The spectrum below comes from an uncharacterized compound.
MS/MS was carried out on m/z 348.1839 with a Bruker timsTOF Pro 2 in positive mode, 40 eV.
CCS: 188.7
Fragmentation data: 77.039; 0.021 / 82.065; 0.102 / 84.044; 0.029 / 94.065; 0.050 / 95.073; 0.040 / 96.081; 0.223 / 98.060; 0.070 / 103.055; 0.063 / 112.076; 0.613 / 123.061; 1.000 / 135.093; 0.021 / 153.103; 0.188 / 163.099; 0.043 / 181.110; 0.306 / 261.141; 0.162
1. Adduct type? [M+H]+
2. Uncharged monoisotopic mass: 347.1758
3. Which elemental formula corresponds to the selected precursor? C17H23FN5O2+
4. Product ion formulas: 123.061 C8H8F+, 112.076 C6H10NO+, 96.081 C6H10N+
5. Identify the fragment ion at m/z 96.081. C6H10N+
6. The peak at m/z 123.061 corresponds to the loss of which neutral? C9H15N5O2
7. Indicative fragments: 77.039 = phenyl
8. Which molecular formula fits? C17H22FN5O2
9. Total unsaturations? 9
10. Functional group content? amide; alcohol; tertiary amine; benzene ring; pyrrolidine; aryl fluoride
11. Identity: N-[(3-fluoro-4-methylphenyl)methyl]-2-{3-hydroxy-3-[(1H-1,2,3-triazol-1-yl)methyl]pyrrolidin-1-yl}acetamide
12. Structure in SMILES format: c1cc(C)c(F)cc1CNC(=O)CN1CCC(O)(Cn2ccnn2)C1
